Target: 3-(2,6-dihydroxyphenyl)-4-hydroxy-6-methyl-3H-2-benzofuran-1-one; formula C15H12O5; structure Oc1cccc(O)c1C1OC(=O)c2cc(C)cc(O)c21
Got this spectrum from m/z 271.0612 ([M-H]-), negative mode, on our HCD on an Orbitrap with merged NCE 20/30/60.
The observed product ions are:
41.0030 3 C2HO-
65.0393 7 C5H5-
67.0186 3
109.0294 40 C6H5O2-
131.0499 19 C9H7O-
157.0656 3
161.0244 3 C9H5O3-
181.0655 5 C13H9O-
183.0812 8 C13H11O-
199.0760 8 C13H11O2-
209.0602 14 C14H9O2-
227.0705 39 C14H11O3-
271.0596 100 C15H11O5-
